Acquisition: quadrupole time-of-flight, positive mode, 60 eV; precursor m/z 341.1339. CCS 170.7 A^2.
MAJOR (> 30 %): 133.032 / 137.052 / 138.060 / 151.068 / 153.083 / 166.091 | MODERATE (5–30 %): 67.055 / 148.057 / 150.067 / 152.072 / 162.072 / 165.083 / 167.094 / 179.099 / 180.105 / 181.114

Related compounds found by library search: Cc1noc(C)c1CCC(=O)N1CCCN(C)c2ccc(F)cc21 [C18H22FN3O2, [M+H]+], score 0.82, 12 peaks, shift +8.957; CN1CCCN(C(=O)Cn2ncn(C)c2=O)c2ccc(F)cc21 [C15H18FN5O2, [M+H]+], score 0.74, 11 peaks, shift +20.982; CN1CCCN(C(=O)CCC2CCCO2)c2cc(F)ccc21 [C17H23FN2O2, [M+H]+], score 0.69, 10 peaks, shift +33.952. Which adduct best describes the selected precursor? [M+H]+. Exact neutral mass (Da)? 340.1257. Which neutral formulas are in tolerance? C16H21FN2O3S (+2.7 ppm), C13H26Cl2N4S (+3.2 ppm), C15H23ClF2O4 (+3.9 ppm), C10H21ClF4N4O2 (-6.7 ppm); 69 CHNOPSFCl formulas within 10 ppm. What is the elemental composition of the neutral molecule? C16H21FN2O3S. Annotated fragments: 179.099 C10H12FN2+; 162.072 C10H9FN+; 153.083 C8H10FN2+; 151.068 C8H8FN2+; 148.057 C9H7FN+; 137.052 C7H6FN2+; 133.032 C5H9O2S+; 67.055 C5H7+. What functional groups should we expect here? amide, sulfone, aniline nitrogen, benzene ring, aryl fluoride. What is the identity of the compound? 3-[2-(8-fluoro-5-methyl-2,3,4,5-tetrahydro-1H-1,5-benzodiazepin-1-yl)-2-oxoethyl]-1lambda6-thiolane-1,1-dione. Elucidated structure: CN1CCCN(C(=O)CC2CCS(=O)(=O)C2)c2cc(F)ccc21.
